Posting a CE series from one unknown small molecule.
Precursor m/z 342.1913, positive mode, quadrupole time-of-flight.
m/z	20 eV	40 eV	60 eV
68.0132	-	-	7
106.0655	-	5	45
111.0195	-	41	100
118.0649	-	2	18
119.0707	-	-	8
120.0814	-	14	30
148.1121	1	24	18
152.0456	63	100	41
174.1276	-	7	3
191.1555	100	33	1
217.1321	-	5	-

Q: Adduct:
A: [M+H]+
Q: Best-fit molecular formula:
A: C18H23N5O2
Q: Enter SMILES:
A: CCC1CN(c2ccccc2)CCN1C(=O)Nc1cc(OC)ncn1
